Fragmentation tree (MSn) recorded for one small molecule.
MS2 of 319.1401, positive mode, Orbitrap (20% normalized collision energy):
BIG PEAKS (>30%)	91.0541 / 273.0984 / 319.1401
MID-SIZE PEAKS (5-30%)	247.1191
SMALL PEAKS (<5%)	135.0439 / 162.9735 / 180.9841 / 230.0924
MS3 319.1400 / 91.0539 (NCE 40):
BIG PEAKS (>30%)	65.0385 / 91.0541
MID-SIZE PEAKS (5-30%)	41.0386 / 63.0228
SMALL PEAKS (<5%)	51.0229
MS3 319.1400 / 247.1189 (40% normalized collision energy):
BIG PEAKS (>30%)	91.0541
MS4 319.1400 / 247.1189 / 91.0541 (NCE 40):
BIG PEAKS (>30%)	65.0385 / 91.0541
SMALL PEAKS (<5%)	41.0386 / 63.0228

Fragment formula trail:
C15H19N4O4+, minus C8H12N4O4 gives C7H7+
C15H19N4O4+, minus C3H4O2 gives C12H15N4O2+, minus C5H8N4O2 gives C7H7+
Which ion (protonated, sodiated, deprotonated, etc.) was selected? [M+H]+. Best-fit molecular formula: C15H18N4O4. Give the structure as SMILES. O=c1[nH]c(=O)n(Cc2ccccc2)c(N)c1N(C)C(=O)OCC.
